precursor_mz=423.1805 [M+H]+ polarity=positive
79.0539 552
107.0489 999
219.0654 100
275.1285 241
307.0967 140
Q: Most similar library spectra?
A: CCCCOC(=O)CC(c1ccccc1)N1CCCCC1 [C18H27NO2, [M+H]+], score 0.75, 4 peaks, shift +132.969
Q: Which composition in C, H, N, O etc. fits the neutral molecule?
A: C25H26O6
Q: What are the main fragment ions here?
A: 307.0967 C19H15O4+; 275.1285 C16H19O4+; 79.0539 C6H7+
Q: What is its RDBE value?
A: 13
Q: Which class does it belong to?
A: 1-benzopyrans
Q: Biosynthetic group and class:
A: Shikimates and Phenylpropanoids / Coumarins
Q: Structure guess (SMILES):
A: CC1Oc2c(c(O)c3c(c2C(CC(=O)O)c2ccccc2)OC(C)(C)C=C3)C(=O)C1C
Q: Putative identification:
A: 3-[(7S,8S)-5-hydroxy-2,2,7,8-tetramethyl-6-oxo-7,8-dihydropyrano[3,2-g]chromen-10-yl]-3-phenylpropanoic acid
Q: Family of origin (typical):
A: Calophyllaceae
Q: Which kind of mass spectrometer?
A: Orbitrap ID-X
Q: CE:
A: NCE 60
